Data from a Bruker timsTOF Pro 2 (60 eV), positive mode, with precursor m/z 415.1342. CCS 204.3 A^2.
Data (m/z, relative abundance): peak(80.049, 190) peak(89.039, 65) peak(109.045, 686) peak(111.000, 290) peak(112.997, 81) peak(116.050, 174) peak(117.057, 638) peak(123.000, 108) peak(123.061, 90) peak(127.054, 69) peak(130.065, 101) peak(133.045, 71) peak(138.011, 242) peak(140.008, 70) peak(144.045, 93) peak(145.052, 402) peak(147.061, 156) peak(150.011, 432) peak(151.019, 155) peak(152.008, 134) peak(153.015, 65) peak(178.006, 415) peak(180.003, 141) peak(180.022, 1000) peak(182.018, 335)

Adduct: [M+H]+
Fragments: 147.061 C10H8F+, 123.061 C8H8F+, 111.000 C6H4Cl+, 109.045 C7H6F+, 80.049 C5H6N+
Diagnostic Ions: 109.045 = fluorobenzyl
Formula: C21H20ClFN4O2
Rdbe: 13
Smiles: O=C(c1cn(-c2ccc(Cl)cc2)nn1)N1CCC(O)(Cc2cccc(F)c2)CC1
